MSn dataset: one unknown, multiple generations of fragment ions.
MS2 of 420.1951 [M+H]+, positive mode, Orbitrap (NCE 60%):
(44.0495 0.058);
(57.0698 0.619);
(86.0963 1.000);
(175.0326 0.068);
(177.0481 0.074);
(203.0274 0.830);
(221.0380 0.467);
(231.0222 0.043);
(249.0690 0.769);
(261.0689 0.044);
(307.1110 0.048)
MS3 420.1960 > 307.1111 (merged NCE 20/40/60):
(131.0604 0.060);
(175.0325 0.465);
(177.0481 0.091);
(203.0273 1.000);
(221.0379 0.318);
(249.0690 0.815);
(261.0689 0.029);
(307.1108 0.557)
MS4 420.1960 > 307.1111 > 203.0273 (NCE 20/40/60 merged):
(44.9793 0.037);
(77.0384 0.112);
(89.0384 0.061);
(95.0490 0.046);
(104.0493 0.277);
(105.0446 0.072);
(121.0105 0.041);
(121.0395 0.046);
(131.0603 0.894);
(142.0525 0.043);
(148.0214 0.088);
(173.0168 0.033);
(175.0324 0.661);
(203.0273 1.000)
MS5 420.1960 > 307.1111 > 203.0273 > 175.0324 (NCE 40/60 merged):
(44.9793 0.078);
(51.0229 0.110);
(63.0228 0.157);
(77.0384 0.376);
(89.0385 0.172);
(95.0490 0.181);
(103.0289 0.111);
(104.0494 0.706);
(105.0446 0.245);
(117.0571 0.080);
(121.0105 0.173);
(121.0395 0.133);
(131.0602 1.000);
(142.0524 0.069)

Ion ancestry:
C21H30N3O4S+ -(C6H11NO)-> C15H19N2O3S+ -(C5H12O2)-> C10H7N2OS+ -(CO)-> C9H7N2S+
- Which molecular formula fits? C21H29N3O4S
- Any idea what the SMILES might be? CCOC(=O)c1sc2nc3c(cc2c1NC(=O)CNCC(C)C)COC(C)(C)C3
